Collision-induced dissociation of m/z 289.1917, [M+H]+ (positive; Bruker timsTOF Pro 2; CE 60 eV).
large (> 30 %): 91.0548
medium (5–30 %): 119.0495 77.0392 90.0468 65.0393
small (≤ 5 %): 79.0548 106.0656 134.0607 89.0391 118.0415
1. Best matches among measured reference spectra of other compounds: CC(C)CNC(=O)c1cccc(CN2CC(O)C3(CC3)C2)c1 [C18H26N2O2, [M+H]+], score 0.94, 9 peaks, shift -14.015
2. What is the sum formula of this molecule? C17H24N2O2
3. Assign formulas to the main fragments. 119.0495 C8H7O+; 91.0548 C7H7+; 77.0392 C6H5+
4. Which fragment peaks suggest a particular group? 91.0548 = benzyl/tropylium, 77.0392 = phenyl
5. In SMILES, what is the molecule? CCCNC(=O)c1cccc(CNC2CC3CCC2O3)c1
